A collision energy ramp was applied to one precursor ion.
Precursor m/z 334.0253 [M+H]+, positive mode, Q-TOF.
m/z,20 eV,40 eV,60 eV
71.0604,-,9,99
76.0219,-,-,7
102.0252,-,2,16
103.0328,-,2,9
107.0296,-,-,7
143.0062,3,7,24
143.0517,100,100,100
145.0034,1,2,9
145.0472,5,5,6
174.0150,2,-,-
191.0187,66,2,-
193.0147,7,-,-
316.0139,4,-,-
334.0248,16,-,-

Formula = C12H13ClFN3OS2
Smiles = CN(C)c1nc(CS(=O)Cc2c(F)cccc2Cl)ns1
